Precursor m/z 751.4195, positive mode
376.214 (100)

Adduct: [2M+H]+
Formula: C22H25N5O
Instrument: Bruker timsTOF Pro 2
Collision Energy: 20 eV
Ccs: 275.5
